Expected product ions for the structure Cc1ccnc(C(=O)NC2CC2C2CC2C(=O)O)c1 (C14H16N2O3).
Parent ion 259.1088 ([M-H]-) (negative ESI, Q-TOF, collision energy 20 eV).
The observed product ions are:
strong (>30%): 215.119 [C13H15N2O-] 187.088 [C11H11N2O-]
medium (5-30%): 259.109 [C14H15N2O3-] 241.098 [C14H13N2O2-] 135.055 [C7H7N2O-]
weak (<5%): 161.070 135.081
